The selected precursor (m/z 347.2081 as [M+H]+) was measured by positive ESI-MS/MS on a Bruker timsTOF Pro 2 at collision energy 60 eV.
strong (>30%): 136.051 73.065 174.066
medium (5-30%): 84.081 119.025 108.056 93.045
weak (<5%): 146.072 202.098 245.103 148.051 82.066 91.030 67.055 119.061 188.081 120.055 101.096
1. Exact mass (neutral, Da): 346.2005
2. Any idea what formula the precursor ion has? C18H27N4O3+
3. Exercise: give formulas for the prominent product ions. 174.066 C9H8N3O+, 136.051 C6H6N3O+, 119.025 C6H3N2O+, 84.081 C5H10N+, 73.065 C4H9O+
4. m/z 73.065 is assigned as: C4H9O+
5. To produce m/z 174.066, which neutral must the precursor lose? C9H19NO2
6. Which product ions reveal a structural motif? 84.081 = tetrahydropyridinium (piperidine type)
7. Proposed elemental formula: C18H26N4O3
8. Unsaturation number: 8
9. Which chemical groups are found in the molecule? amide; pyridine; piperidine; imidazole
10. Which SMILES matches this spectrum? CCOC(C(=O)N1CCC(n2c(=O)[nH]c3cccnc32)CC1)C(C)C
